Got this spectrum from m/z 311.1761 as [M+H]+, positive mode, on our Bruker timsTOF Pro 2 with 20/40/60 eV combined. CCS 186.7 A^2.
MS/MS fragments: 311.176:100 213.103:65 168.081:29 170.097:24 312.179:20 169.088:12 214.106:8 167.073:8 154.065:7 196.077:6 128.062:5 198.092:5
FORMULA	C19H22N2O2
SMILES	COCC(NC(=O)c1cncc(-c2cccc(C)c2)c1)C1CC1
